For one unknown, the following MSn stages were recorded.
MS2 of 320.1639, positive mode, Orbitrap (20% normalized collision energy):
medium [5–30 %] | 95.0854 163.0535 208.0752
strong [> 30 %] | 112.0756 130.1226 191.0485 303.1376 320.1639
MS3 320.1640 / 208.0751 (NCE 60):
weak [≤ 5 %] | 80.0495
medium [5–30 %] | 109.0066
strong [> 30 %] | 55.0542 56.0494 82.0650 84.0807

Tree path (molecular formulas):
C13H26N3O4S+, minus C7H12O gives C6H14N3O3S+
- What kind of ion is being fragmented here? [M+H]+
- From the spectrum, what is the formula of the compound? C13H25N3O4S
- Deduced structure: NS(=O)(=O)N1CCC(C(=O)NC2CCC(CO)CC2)CC1
